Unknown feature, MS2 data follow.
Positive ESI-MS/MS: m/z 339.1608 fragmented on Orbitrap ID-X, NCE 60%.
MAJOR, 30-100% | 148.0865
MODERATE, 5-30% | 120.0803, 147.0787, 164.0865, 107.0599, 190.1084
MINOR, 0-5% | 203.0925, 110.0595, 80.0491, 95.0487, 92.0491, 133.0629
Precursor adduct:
[M+H]+
Provide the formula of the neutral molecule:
C19H19FN4O
Functional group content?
amide, benzene ring, pyridine, pyrazole, aryl fluoride
Structure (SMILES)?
Cc1cc(C(=O)N2CCc3cc(F)cc(C)c3C2)c2c(C)[nH]nc2n1
